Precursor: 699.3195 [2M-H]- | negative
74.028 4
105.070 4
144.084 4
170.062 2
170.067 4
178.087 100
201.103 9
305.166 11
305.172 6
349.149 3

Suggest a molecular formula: C21H22N2O3
Structure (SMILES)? Cc1ccccc1CN(CC(=O)O)C(=O)Cc1c[nH]c2cccc(C)c12
What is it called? 2-[2-(4-methyl-1H-indol-3-yl)-N-[(2-methylphenyl)methyl]acetamido]acetic acid
MS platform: Bruker timsTOF Pro 2
Energy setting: 60 eV
Collision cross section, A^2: 258.9
